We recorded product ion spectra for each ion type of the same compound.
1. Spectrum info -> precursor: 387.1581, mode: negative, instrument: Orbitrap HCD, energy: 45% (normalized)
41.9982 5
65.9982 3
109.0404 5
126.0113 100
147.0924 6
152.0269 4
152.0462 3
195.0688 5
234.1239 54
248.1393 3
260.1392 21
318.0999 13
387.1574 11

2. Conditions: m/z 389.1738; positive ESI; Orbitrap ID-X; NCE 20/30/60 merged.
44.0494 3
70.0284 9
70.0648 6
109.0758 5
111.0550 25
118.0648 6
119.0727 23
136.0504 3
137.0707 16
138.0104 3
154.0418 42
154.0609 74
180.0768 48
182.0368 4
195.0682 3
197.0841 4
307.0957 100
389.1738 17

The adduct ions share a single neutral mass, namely 388.1654 from 387.1581 as [M-H]-; 388.1665 from 389.1738 as [M+H]+.
Question: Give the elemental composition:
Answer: C20H25ClN4O2
Question: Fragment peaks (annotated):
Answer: from the [M-H]- precursor, 318.0999 C16H17ClN3O2-, 260.1392 C14H18N3O2-, 234.1239 C12H16N3O2-, 147.0924 C9H11N2-, 126.0113 C6H5ClN-
Question: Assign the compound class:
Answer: Organoheterocyclic compounds > Diazinanes > Piperazines
Question: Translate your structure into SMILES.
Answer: O=c1cc(N2CCN(c3cccc(Cl)c3)CC2)[nH]c(=O)n1C1CCCCC1
